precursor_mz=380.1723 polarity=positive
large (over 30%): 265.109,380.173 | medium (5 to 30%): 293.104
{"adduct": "[M+H]+", "neutral_mass": "379.1644", "formula": "C20H21N5O3", "precursor_ion": "C20H22N5O3+", "smiles": "O=C(NC(Cc1ccccc1)C(=O)N1CCOCC1)c1ccc2nncn2c1", "name": "N-[1-(morpholin-4-yl)-1-oxo-3-phenylpropan-2-yl]-[1,2,4]triazolo[4,3-a]pyridine-6-carboxamide", "instrument": "Bruker timsTOF Pro 2", "collision_energy": "20 eV", "ccs": "198.0"}
